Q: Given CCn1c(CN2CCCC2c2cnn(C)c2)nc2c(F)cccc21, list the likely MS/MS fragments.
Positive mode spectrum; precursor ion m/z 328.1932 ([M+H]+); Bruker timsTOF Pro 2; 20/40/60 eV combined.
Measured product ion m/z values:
> 94.065 9;
> 95.061 100;
> 108.081 6;
> 109.045 8;
> 117.045 10;
> 133.076 7;
> 135.092 64;
> 136.056 10;
> 137.052 44;
> 149.051 10;
> 150.058 7;
> 164.119 91;
> 165.083 64;
> 177.083 80;
> 246.141 76;
> 328.194 46
Ion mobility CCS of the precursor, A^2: 173.2
